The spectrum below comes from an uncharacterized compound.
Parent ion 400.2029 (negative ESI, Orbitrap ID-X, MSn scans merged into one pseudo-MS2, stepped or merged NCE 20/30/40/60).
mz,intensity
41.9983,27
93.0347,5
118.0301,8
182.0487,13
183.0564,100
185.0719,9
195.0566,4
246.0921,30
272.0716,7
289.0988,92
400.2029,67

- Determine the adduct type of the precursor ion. [M-H]-
- Can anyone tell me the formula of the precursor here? C25H26N3O2-
- Interpreted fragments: 289.0988 C18H13N2O2-, 272.0716 C18H10NO2-, 246.0921 C17H12NO-, 185.0719 C11H9N2O-, 183.0564 C11H7N2O-, 182.0487 C11H6N2O-, 118.0301 C7H4NO-, 41.9983 CNO-
- Best-fit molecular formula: C25H27N3O2
- Ring/double-bond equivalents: 14
- Propose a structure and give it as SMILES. CN1CCC2(CC1)CC(NC(=O)c1cc3ccccc3nc1C)c1ccccc1O2
